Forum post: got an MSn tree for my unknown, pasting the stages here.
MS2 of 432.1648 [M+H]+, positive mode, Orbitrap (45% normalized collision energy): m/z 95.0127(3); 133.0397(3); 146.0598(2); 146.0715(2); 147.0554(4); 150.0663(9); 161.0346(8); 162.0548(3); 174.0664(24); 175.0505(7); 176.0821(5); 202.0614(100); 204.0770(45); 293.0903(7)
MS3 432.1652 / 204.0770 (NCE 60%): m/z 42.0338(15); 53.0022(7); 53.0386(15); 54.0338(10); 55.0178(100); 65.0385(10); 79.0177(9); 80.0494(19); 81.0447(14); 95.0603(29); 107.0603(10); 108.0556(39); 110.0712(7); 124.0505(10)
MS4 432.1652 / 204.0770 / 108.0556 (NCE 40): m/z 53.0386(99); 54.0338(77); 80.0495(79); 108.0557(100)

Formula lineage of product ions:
C21H21F3N5O2+, minus C11H11F3N2 gives C10H10N3O2+
Anyone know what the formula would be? C21H20F3N5O2
Elucidated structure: Cn1cc(-n2cc(C(=O)N3CCN(c4cccc(C(F)(F)F)c4)CC3)ccc2=O)cn1
